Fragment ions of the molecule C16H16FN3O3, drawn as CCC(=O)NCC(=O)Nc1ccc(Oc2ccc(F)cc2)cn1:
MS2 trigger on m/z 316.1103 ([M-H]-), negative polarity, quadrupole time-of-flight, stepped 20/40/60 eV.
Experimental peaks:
108.0326:59 112.0400:14 135.0197:10 203.0626:100 243.0579:5 260.0846:38 316.1110:26
CCS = 193.6
